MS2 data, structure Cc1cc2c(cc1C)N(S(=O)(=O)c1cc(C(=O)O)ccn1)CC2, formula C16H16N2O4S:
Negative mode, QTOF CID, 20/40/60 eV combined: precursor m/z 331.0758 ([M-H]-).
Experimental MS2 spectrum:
146.0975:100[C10H12N-] 210.0597:95[C10H12NO2S-] 144.0819:69[C10H10N-] 287.0867:18[C15H15N2O2S-] 223.1242:16 331.0768:12[C16H15N2O4S-] 239.1194:2
